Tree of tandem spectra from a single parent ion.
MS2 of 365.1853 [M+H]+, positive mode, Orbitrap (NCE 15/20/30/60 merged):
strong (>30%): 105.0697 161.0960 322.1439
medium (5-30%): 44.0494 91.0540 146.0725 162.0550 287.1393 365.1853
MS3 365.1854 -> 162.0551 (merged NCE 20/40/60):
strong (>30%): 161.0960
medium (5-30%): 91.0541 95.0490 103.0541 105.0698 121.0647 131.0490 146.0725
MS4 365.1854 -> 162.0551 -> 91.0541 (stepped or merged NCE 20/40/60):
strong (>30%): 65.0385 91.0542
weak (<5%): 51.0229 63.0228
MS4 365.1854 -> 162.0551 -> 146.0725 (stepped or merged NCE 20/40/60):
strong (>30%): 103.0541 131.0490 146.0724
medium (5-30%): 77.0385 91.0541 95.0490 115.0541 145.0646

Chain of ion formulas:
C22H25N2O3+ -(C13H17NO)-> C9H8NO2+ -(C2HNO2)-> C7H7+
Based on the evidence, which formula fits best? C22H24N2O3
Structure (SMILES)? COc1ccccc1C1(CNC(=O)C2CN(C)C(=O)c3ccccc32)CC1
